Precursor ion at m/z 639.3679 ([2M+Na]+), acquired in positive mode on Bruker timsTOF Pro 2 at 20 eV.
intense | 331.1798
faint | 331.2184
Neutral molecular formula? C17H25FN2O2
The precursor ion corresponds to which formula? C34H50F2N4NaO4+
